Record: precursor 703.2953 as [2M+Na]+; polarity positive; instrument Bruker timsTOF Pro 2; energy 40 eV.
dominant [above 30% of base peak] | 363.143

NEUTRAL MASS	340.1535
FORMULA	C18H20N4O3
FRAGMENTS	363.143 C18H20N4NaO3+
